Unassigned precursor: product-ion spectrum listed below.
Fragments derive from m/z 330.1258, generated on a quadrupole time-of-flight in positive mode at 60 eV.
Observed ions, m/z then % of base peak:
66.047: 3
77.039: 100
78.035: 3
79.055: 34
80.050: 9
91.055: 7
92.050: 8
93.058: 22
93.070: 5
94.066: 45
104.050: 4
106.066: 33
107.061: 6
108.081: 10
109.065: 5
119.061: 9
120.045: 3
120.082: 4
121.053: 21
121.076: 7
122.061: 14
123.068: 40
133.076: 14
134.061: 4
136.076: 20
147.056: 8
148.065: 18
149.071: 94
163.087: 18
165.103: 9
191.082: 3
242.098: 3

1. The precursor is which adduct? [M+H]+
2. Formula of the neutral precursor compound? C17H16FN3O3
3. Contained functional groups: methoxy; benzene ring; pyridine; aryl fluoride
4. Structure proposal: c1(OC)c(C)cnc(Cn2nc(-c3ccc(F)cc3)oc2=O)c1C
